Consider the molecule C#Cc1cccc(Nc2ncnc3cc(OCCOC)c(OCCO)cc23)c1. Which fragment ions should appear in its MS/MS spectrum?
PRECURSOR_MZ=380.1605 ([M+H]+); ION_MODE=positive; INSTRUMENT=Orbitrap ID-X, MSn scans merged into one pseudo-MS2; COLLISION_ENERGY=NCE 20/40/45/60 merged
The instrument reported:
278.0929 100
380.1609 24
250.0978 15
161.0348 14
91.0543 11
119.0493 8
304.1085 7
336.1345 6
96.0445 6
205.0764 5
276.0773 5
129.0448 5
